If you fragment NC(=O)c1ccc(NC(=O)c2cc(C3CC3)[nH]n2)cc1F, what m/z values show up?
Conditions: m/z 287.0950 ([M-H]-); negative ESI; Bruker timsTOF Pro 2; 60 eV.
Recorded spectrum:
65.999 | 2; 90.035 | 15 (C6H4N-); 92.014 | 29 (C5H2NO-); 107.062 | 12; 110.041 | 100 (C6H5FN-); 114.034 | 6; 116.014 | 3 (C7H2NO-); 134.041 | 5; 135.037 | 29 (C7H4FN2-); 153.047 | 13 (C7H6FN2O-); 159.035 | 4
Ion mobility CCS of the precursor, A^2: 168.3
